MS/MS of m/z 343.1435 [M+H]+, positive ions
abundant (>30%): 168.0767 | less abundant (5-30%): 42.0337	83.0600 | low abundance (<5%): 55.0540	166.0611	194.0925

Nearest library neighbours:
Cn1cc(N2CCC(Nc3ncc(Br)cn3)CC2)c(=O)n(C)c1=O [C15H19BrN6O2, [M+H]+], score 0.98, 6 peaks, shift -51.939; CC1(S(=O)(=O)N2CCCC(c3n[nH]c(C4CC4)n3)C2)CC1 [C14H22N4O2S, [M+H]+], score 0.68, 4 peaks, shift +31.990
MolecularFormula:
C14H22N4O4S
Molecular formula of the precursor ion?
C14H23N4O4S+
Number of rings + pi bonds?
6
What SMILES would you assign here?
Cn1cc(N2CCC(NS(=O)(=O)C3CC3)CC2)c(=O)n(C)c1=O
So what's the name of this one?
N-[1-(1,3-dimethyl-2,4-dioxo-1,2,3,4-tetrahydropyrimidin-5-yl)piperidin-4-yl]cyclopropanesulfonamide
Instrument:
Orbitrap ID-X
Which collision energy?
NCE 60%
